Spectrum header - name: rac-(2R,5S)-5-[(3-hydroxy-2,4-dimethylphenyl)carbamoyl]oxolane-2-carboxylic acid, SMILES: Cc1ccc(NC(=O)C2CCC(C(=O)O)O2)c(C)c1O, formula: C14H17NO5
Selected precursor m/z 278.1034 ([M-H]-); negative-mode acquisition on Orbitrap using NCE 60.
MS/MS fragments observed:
MAJOR [>30%]: 136.076 | MODERATE [5-30%]: 148.076 134.061 85.029 148.040 | MINOR [<5%]: 174.055 188.071 146.061 162.055 172.076 108.045 67.018 41.998 43.018 72.993 41.003
